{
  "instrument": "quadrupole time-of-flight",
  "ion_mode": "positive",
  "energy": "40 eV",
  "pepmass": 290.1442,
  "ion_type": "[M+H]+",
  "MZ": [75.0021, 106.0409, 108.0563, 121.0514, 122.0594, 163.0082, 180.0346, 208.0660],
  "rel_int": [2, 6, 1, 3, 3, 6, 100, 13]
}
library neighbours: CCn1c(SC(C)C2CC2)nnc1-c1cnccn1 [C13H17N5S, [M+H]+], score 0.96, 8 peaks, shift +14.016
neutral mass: 289.1361
candidate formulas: C14H19N5S (+2.8 ppm), C10H19N5O5 (-5.9 ppm), C11H23N5S2 (-8.9 ppm); 18 CHNOPSFCl formulas within 10 ppm
formula: C14H19N5S
groups: thioether
smiles: CCn1c(SC2CCC(C)C2)nnc1-c1cnccn1
